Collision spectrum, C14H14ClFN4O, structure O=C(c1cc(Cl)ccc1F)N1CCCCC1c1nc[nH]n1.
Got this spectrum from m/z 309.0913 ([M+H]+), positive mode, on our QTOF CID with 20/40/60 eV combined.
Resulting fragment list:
mz: [84.082, 108.985, 124.088, 128.991, 136.088, 156.987, 240.059, 309.092]
RelativeIntensity: [4, 7, 2, 34, 17, 100, 7, 66]
annotation: ["C5H10N+", null, null, "C6H3ClF+", null, "C7H3ClFO+", "C12H12ClFNO+", "C14H15ClFN4O+"]
Ion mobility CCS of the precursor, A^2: 168.9
